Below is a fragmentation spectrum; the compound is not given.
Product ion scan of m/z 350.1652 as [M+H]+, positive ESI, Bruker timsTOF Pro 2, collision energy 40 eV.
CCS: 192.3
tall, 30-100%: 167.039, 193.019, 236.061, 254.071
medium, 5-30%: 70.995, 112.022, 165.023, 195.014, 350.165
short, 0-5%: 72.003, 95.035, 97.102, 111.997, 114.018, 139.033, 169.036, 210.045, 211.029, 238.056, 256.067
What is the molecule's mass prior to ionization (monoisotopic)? 349.1572. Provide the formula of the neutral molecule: C16H23N5O2S. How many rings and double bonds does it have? 8. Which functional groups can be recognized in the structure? amide; thiazole. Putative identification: 4-methyl-N-{2-[(2-methylcyclohexyl)oxy]ethyl}-2-(4H-1,2,4-triazol-3-yl)-1,3-thiazole-5-carboxamide. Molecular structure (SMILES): Cc1nc(-c2nnc[nH]2)sc1C(=O)NCCOC1CCCCC1C.
